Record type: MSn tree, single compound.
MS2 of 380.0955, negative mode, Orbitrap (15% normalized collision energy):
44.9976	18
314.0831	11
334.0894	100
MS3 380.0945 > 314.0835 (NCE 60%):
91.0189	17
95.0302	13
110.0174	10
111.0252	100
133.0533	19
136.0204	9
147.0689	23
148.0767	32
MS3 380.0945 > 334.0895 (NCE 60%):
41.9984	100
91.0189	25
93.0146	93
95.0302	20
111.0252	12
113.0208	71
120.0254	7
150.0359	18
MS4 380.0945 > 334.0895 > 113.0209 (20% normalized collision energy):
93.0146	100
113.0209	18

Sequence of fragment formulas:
C18H16F2NO6- -(CH3FO2)-> C17H13FNO4-
C18H16F2NO6- -(CH2O2)-> C17H14F2NO4- -(C11H11NO4)-> C6H3F2-
Which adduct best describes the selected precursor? [M+HCOO]-. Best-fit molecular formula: C17H15F2NO4. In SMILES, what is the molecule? Fc1ccc(C(=O)NCC(C)(O)c2ccc3c(c2)OCO3)c(F)c1.
